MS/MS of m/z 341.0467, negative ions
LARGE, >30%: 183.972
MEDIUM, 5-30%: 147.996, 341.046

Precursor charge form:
[M-H]-
Possible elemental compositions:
C15H16Cl2N2O3 (+0.5 ppm), C16H11ClF4N2 (-2.1 ppm), C7H17Cl2FN4O6 (+8.9 ppm); 127 CHNOPSFCl formulas within 10 ppm
Provide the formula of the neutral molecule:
C15H16Cl2N2O3
Key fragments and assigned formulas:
183.972 C8H4Cl2N-, 147.996 C8H3ClN-
Which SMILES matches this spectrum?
O=C(NC1(CO)CCOCC1)c1[nH]c2ccc(Cl)cc2c1Cl
MS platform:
Bruker timsTOF Pro 2
CE:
40 eV
Collision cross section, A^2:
178.1
